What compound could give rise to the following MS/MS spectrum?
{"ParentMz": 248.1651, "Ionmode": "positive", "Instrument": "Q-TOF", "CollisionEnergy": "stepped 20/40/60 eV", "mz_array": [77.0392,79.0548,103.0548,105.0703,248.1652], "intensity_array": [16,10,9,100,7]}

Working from [M+H]+: M = 248.1651 - 1.0073 = 247.1578 Da.
Entry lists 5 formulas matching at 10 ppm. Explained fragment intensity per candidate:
C8H21N7S -0.4 ppm, 7%
C15H21NO2 +2.4 ppm, 100%
C10H22ClN5 +5.9 ppm, 0%
C8H18FN7O +8.6 ppm, 7%
The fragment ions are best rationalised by C15H21NO2 (delta +2.4 ppm, RDBE 6).
Fragment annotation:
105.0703 C8H9+, loss of C7H13NO2
103.0548 C8H7+, loss of C7H15NO2
79.0548 C6H7+, loss of C9H15NO2
77.0392 C6H5+, loss of C9H17NO2; phenyl
Fragment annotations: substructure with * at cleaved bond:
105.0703 *Cc1ccccc1C
103.0548 *Cc1ccccc1C
79.0548 *c1ccccc1*
77.0392 *c1ccccc1*
The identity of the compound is Cc1ccccc1CN1C(C)CCCC1C(=O)O, formula C15H21NO2.
Isomers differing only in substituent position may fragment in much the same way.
